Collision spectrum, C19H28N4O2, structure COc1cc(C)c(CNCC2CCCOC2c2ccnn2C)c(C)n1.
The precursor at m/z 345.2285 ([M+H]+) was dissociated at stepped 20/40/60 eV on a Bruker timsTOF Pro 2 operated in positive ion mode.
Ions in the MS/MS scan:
• 150.0921: 100 = C9H12NO+
• 345.2285: 14 = C19H29N4O2+
• 107.0731: 8 = C7H9N+
• 118.0654: 7 = C8H8N+
• 91.0544: 6 = C7H7+
• 135.0684: 6
• 122.0968: 5 = C8H12N+
• 106.0654: 3 = C7H8N+
• 167.1185: 3 = C9H15N2O+
• 117.0575: 2 = C8H7N+
Collision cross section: 175.0
